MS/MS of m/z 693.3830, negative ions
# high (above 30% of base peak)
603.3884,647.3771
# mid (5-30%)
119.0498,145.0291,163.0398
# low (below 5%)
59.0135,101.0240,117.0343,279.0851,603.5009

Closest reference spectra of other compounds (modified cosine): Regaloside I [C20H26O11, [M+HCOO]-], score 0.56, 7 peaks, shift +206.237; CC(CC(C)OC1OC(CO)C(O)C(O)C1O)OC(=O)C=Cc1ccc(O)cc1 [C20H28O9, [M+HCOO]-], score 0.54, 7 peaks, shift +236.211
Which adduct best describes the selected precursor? [M+HCOO]-
Chemical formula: C36H56O10
Chemical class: Prenol lipids / Terpene glycosides
Identify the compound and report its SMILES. CC1CCC2(C(=O)O)CCC3(C(=O)O)C(=CCC4C5(C)CCC(OC6OC(CO)C(O)C(O)C6O)C(C)(C)C5CCC43C)C2C1C
Which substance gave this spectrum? Quinovic acid 3-O-beta-D-glucoside
Reported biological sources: Tetraena coccinea, Nauclea diderrichii, among others
MS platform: Orbitrap ID-X
CE: stepped or merged NCE 15/20/60
